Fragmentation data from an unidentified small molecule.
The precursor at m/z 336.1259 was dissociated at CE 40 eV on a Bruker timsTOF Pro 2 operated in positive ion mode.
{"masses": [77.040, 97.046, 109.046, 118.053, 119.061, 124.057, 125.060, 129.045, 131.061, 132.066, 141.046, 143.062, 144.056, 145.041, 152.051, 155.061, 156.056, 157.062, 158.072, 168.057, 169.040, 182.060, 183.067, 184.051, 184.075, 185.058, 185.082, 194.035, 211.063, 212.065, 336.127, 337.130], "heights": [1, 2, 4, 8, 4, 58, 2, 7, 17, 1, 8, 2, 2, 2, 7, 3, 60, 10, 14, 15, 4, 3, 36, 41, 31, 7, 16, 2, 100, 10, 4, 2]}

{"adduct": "[M+H]+", "fragments": "211.063 C11H7N4O+; 185.082 C10H9N4+; 184.051 C10H6N3O+; 169.040 C10H5N2O+; 152.051 C8H7FNO+; 124.057 C7H7FN+; 109.046 C7H6F+", "formula": "C18H14FN5O", "groups": "amide; aniline nitrogen; nitrile; benzene ring; pyrazole; aryl fluoride", "name": "4-(5-amino-4-cyano-1H-pyrazol-1-yl)-N-(4-fluoro-2-methylphenyl)benzamide", "smiles": "c1(N)c(C#N)cnn1-c1ccc(C(=O)Nc2ccc(F)cc2C)cc1"}
